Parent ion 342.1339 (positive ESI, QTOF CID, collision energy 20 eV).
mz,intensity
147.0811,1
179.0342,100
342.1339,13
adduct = [M+H]+
neutral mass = 341.1263
candidate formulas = C19H19NO5 (+0.9 ppm), C14H20ClF4N3 (-4.6 ppm), C12H16FN7O4 (+5.4 ppm); 61 CHNOPSFCl formulas within 10 ppm
formula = C19H19NO5
smiles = c1cc(OCC(=O)O)ccc1C(=O)NC1COc2cccc(C)c2C1
